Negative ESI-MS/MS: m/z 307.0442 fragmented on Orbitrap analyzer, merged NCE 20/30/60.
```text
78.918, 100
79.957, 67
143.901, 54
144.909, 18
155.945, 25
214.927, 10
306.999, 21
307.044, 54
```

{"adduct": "[M-H]-", "neutral_mass": "308.0524", "formula": "C14H17BrN2O", "fragments": "78.918 Br-", "diagnostic_ions": "78.918 = bromide", "groups": "amide; pyridine; aryl bromide", "smiles": "O=C(NCCC1=CCCCC1)c1cncc(Br)c1"}
